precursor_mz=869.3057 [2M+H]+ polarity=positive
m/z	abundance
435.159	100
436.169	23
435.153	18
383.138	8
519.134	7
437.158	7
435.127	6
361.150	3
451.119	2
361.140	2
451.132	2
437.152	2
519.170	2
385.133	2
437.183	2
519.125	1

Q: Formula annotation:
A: C21H26N2O6S
Q: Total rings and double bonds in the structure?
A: 10
Q: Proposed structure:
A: COc1cc(O)cc(NC(=O)c2ccc(OC)c(S(=O)(=O)N3CCCCC3C)c2)c1
Q: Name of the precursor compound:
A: N-(3-hydroxy-5-methoxyphenyl)-4-methoxy-3-[(2-methylpiperidin-1-yl)sulfonyl]benzamide
Q: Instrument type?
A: Bruker timsTOF Pro 2
Q: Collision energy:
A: 20 eV
Q: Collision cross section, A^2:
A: 286.6
